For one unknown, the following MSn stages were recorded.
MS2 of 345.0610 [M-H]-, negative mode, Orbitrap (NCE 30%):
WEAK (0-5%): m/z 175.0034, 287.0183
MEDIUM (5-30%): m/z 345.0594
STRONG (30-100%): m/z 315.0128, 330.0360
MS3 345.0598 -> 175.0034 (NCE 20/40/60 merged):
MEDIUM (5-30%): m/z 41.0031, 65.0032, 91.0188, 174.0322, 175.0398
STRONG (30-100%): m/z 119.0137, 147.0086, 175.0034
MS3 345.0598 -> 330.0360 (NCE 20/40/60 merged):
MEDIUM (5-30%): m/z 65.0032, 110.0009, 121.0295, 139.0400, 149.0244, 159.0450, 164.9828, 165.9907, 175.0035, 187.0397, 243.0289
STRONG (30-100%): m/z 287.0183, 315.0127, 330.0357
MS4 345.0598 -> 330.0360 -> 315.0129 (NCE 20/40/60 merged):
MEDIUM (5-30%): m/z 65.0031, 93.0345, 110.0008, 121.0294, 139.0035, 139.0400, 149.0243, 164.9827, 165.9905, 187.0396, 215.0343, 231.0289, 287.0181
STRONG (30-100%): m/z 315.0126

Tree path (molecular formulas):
C17H13O8- -(C8H10O4)-> C9H3O4-
C17H13O8- -(CH3)-> C16H10O8- -(CH3)-> C15H7O8-
FORMULA: C17H14O8
SMILES: COc1c(O)cc2oc(-c3ccc(O)c(O)c3)c(OC)c(=O)c2c1O
NAME: Axillarin
